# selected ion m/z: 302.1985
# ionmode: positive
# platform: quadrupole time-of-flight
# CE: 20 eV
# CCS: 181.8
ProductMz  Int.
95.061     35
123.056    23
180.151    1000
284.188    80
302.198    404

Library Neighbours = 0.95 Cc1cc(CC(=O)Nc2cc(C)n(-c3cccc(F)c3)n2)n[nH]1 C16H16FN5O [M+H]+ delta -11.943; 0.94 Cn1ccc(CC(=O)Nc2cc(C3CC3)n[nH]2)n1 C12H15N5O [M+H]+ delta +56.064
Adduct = [M+H]+
Formula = C16H23N5O
Groups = amide; pyrazole
Smiles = C(=O)(Cc1cc(C)[nH]n1)Nc1cc(C2CCCCCC2)[nH]n1
Name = N-(5-cycloheptyl-1H-pyrazol-3-yl)-2-(5-methyl-1H-pyrazol-3-yl)acetamide
